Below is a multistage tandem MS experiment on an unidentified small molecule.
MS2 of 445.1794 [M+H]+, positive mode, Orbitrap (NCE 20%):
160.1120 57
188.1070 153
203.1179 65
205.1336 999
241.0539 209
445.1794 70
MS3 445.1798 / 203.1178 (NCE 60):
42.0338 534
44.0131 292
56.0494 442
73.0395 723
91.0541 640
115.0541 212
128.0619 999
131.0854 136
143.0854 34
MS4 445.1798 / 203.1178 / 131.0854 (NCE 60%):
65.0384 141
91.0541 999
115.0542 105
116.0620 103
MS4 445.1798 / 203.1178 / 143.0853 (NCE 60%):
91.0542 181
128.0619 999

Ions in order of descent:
C23H27ClFN4O2+, minus C11H12ClFN2O gives C12H15N2O+, minus C2H4N2O gives C10H11+
C23H27ClFN4O2+, minus C11H12ClFN2O gives C12H15N2O+, minus CH4N2O gives C11H11+
FORMULA	C23H26ClFN4O2
SMILES	C1CN(C(=O)NC2CCN(c3ccc(Cl)c(F)c3)C2)CCC1(C(N)=O)c1ccccc1
